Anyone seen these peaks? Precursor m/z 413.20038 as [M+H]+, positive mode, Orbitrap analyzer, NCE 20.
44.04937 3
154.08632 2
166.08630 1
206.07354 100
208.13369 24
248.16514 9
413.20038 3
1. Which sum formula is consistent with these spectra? C24H29ClN2O2
2. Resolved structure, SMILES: CC(C)(Cc1c[nH]c2ccc(Cl)cc12)NCCOc1ccccc1OCC1CC1
